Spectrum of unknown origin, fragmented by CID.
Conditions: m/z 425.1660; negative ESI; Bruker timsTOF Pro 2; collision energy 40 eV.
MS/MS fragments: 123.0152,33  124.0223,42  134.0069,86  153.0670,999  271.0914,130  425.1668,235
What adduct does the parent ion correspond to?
[M-H]-
Monoisotopic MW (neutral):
426.1726
Precursor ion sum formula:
C22H25N4O3S-
Main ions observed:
271.0914 C15H15N2OS-, 153.0670 C7H9N2O2-, 134.0069 C7H4NS-
Peak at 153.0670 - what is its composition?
C7H9N2O2-
Which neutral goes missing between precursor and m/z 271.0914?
C7H10N2O2
Formula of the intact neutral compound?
C22H26N4O3S
Hydrogen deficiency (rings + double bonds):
12
What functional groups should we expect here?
amide; imide; urea; benzene ring; pyrrolidine; thiazole
Structure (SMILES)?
O=C1NC2(CCCC2)C(=O)N1CCCC(=O)N1CCCC1c1nc2ccccc2s1
Proposed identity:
3-{4-[2-(1,3-benzothiazol-2-yl)pyrrolidin-1-yl]-4-oxobutyl}-1,3-diazaspiro[4.4]nonane-2,4-dione
